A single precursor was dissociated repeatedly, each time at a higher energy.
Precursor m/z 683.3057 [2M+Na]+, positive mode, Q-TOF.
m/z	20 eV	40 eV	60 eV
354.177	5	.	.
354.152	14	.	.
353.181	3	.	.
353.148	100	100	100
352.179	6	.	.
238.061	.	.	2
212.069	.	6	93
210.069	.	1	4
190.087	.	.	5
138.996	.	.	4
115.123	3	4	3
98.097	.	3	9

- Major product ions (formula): 353.148 C18H22N2NaO4+; 212.069 C11H11NNaO2+
- Based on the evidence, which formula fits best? C18H22N2O4
- Canonical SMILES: CC(O)(CN1Cc2ccccc2C1=O)C(=O)N1CC(O)(C2CC2)C1
